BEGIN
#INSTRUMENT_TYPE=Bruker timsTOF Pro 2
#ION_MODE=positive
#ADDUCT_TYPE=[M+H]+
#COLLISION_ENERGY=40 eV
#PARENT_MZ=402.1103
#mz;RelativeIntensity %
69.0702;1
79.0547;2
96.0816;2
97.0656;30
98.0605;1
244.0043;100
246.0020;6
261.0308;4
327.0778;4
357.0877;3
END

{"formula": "C17H18F3N3O3S", "smiles": "Cc1c(C(=O)NCC2(C(N)=O)CCOCC2)sc2nc(C(F)(F)F)ccc12", "name": "N-[(4-carbamoyloxan-4-yl)methyl]-3-methyl-6-(trifluoromethyl)thieno[2,3-b]pyridine-2-carboxamide"}
